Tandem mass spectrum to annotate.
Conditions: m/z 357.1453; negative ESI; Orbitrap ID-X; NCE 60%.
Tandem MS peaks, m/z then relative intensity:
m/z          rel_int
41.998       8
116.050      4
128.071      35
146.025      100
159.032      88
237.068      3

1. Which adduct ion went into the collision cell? [M-H]-
2. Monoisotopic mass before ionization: 358.1529
3. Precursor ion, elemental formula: C19H21N2O5-
4. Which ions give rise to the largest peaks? 159.032 C9H5NO2-; 146.025 C8H4NO2-; 128.071 C6H10NO2-; 116.050 C8H6N-; 41.998 CNO-
5. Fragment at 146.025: C8H4NO2-
6. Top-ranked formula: C19H22N2O5
7. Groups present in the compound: carboxylic acid, amide, imide, benzene ring, pyrrolidine
8. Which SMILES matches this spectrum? C1(=O)c2ccccc2C(=O)N1C(C(=O)N1CCC(C)(C(=O)O)C1)C(C)C
